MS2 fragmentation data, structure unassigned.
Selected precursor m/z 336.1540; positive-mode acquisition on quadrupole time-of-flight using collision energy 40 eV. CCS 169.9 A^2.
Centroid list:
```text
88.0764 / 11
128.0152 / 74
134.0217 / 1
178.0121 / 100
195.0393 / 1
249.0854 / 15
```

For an [M+H]+ ion, the uncharged species has mass 336.1540 - 1.0073 = 335.1467 Da.
Of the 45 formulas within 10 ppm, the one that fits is C14H20F3N3O3 (+3.1 ppm, RDBE 5).
Fragment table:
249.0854 C10H12F3N2O2+, loss of morpholine (C4H9NO)
178.0121 C6H3F3NO2+, loss of C8H18N2O
88.0764 C4H10NO+, loss of C10H11F3N2O2
Hence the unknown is Cc1noc(C(F)(F)F)c1C(=O)NCC(C)(C)N1CCOCC1, corresponding to C14H20F3N3O3.
